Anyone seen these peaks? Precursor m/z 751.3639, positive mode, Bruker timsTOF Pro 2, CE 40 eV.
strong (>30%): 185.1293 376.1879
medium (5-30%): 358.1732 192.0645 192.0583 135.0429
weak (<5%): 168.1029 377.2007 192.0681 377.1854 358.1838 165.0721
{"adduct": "[2M+H]+", "formula": "C19H25N3O5", "diagnostic_ions": "135.0429 = methylenedioxybenzyl or methoxybenzoyl", "smiles": "COc1cccc(C(=O)NCC(=O)NC2CCC(=O)NC2C2CCCO2)c1"}
